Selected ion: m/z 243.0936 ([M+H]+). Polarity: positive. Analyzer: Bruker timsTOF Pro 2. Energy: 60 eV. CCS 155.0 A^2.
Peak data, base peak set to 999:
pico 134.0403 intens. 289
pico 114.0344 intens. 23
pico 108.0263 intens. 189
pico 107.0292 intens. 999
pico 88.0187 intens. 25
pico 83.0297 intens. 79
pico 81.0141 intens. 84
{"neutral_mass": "242.0855", "candidate_formulas": "C11H12F2N2O2 (-1.5 ppm), C14H11FN2O (+3.2 ppm), C6H15FN4O3S (+5.9 ppm), C8H13F3N2O3 (-6.2 ppm), C9H17F2O3P (-8.3 ppm); 18 CHNOPSFCl formulas within 10 ppm", "formula": "C14H11FN2O", "fragments": "134.0403 C8H5FN+, 107.0292 C7H4F+", "smiles": "Cc1cccn(Cc2ccc(C#N)cc2F)c1=O", "name": "3-fluoro-4-[(3-methyl-2-oxo-1,2-dihydropyridin-1-yl)methyl]benzonitrile"}
